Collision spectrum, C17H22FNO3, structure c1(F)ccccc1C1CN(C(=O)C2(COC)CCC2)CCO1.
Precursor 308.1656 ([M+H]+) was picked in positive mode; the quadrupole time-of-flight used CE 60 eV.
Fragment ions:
65.0389 267 C5H5+
67.0545 999 C5H7+
70.0288 124 C3H4NO+
77.0390 47 C6H5+
91.0537 99 C7H7+
95.0492 148 C6H7O+
99.0808 46 C6H11O+
101.0381 79 C8H5+
103.0543 93 C8H7+
109.0450 397 C7H6F+
115.0550 77
118.0651 49 C8H8N+
121.0452 80 C8H6F+
135.0484 47 C8H6FN+
146.0530 52 C10H7F+
